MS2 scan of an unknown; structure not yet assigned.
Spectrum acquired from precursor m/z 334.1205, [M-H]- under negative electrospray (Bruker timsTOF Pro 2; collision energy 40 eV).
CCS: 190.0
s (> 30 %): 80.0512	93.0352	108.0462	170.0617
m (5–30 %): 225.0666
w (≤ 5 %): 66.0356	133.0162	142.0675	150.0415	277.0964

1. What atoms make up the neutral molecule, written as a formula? C19H17N3O3
2. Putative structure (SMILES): Cn1ccc(C(=O)NCc2ccnc(Oc3ccccc3)c2)cc1=O
